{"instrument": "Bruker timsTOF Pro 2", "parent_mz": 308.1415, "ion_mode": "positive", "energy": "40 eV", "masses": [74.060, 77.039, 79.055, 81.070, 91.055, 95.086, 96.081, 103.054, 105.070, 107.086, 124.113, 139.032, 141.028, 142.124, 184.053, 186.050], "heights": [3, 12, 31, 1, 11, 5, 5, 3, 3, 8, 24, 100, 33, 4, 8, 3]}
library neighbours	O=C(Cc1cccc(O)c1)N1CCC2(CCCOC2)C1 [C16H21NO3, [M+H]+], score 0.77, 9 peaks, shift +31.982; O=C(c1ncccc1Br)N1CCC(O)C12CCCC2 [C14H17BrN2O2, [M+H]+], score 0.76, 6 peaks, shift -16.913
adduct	[M+H]+
formula	C17H22ClNO2
fragments	139.032 C8H8Cl+, 124.113 C8H14N+, 91.055 C7H7+, 79.055 C6H7+, 77.039 C6H5+
smiles	Cc1cccc(CC(=O)N2CCC(O)CC23CCC3)c1Cl
